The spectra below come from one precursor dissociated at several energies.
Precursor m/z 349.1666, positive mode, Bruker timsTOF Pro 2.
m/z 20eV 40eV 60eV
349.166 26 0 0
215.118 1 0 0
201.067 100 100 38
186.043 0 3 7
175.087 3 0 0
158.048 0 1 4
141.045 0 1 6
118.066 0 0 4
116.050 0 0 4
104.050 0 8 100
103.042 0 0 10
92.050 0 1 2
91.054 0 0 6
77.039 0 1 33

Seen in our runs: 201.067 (C11H9N2O2+) tops the low-energy scan, 104.050 (C7H6N+) tops the high-energy scan.
- How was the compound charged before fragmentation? [M+H]+
- What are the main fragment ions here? 201.067 C11H9N2O2+, 104.050 C7H6N+, 77.039 C6H5+
- Identify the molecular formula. C20H20N4O2
- Structure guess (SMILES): O=C(c1nn(-c2ccccc2)cc1OC)N(Cc1ccccn1)C1CC1
